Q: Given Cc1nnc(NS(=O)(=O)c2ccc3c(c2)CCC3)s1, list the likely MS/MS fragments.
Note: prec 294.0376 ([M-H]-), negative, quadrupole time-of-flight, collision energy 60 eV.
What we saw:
m/e: 63.9624, 87.9732, 103.9687, 117.0708, 131.0491, 133.0649, 155.0604, 157.0776, 181.0332, 221.0398
Abund: 8, 7, 59, 5, 3, 8, 23, 55, 20, 100
label: O2S-, -, -, C9H9-, -, -, -, -, C9H9O2S-, -
Ion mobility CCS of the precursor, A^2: 168.9
